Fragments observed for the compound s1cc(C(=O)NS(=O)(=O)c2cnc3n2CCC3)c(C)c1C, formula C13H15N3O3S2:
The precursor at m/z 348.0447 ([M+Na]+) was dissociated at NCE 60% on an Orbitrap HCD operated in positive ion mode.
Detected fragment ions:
139.0209 | 1.00 C7H7OS+; 111.0259 | 0.16 C6H7S+; 58.9947 | 0.12
